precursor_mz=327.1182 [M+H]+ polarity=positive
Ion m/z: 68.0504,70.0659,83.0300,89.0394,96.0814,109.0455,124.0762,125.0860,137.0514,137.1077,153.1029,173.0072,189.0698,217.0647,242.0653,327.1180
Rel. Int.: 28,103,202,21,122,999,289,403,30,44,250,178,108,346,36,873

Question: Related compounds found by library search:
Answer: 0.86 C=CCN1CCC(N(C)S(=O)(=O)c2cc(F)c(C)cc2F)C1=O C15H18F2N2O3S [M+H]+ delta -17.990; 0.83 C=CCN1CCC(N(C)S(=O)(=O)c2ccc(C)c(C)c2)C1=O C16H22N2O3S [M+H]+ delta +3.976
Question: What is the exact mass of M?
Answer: 326.1100
Question: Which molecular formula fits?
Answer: C15H19FN2O3S
Question: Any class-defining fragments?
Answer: 109.0455 = fluorobenzyl; 70.0659 = pyrrolinium (proline/pyrrolidine immonium)
Question: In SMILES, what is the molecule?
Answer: C=CCN1CCC(N(C)S(=O)(=O)c2ccc(F)cc2C)C1=O
Question: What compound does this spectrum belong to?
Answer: 4-fluoro-N,2-dimethyl-N-[2-oxo-1-(prop-2-en-1-yl)pyrrolidin-3-yl]benzene-1-sulfonamide
Question: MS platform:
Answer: Bruker timsTOF Pro 2
Question: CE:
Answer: stepped 20/40/60 eV
Question: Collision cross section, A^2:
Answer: 169.2
